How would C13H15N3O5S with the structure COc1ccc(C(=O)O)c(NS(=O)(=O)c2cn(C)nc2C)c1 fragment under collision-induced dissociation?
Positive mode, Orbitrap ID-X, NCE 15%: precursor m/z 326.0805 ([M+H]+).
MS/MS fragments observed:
150.0550 999
159.0224 68
308.0715 113
326.0794 57
